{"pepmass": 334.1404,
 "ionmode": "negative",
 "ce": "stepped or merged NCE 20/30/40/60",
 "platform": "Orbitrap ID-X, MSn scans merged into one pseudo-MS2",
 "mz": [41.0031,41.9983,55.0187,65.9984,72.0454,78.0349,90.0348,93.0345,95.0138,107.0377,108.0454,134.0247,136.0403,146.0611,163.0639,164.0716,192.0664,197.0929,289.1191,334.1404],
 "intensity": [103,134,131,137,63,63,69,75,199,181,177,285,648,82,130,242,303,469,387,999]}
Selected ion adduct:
[M-H]-
Elemental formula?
C16H21N3O5
What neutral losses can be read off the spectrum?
CH3NO (formamide (or NH3 + CO)) to 289.1191
Hallmark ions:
41.9983 = cyanate
Double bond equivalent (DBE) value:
8
SMILES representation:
CC(C(=O)Nc1ccc2c(c1)OCO2)N1CCCC(O)(C(N)=O)C1
